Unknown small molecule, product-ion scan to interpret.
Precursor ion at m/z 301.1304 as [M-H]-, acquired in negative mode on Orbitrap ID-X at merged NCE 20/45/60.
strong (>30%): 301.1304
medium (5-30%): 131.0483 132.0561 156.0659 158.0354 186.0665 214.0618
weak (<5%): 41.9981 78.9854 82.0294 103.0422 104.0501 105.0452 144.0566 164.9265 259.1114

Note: [M-H]- assumed; M = 301.1304 + 1.0073 = 302.1377 Da.
Exam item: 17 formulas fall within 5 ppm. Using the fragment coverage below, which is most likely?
C15H18N4O3 -0.7 ppm, 86%
C10H19ClN8O +2.1 ppm, 59%
C9H19N8O2P +2.7 ppm, 76%
C12H19FN4O4 -4.5 ppm, 52%
Note: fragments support C15H18N4O3 best. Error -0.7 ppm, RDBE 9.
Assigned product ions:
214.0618 C11H8N3O2-, loss of C4H9NO
186.0665 C10H8N3O-, loss of C5H9NO2
158.0354 C8H4N3O-, loss of C7H13NO2
132.0561 C7H6N3-, loss of C8H11NO3
131.0483 C7H5N3-, loss of C8H12NO3
Cleavage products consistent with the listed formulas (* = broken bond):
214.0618 *C(=O)CC(*)C(=O)Nc1ccc2[nH]ncc2c1
158.0354 *C(=O)Nc1ccc2[nH]ncc2c1
132.0561 *Nc1ccc2[nH]ncc2c1
131.0483 *Nc1ccc2[nH]ncc2c1
Formula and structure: C15H18N4O3; COCCN1CC(C(=O)Nc2ccc3[nH]ncc3c2)CC1=O
